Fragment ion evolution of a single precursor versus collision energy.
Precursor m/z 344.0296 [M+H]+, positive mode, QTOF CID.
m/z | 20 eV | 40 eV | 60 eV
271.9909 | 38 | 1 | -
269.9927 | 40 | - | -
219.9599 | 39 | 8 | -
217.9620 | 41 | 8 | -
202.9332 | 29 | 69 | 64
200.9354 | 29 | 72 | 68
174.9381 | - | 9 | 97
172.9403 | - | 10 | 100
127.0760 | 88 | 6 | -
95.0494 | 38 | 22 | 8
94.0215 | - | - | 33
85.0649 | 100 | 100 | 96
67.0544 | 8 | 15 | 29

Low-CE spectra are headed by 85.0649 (C5H9O+); high-CE spectra are headed by 172.9403 (C6H3BrF+).
FRAGMENTS	269.9927 C11H10BrFNO+; 217.9620 C7H6BrFNO+; 200.9354 C7H3BrFO+; 172.9403 C6H3BrF+; 127.0760 C7H11O2+; 95.0494 C6H7O+; 94.0215 C6H3F+; 85.0649 C5H9O+
FORMULA	C14H15BrFNO3
SMILES	COC(=O)CC(NC(=O)c1cc(F)ccc1Br)C1CC1
NAME	methyl 3-[(2-bromo-5-fluorophenyl)formamido]-3-cyclopropylpropanoate
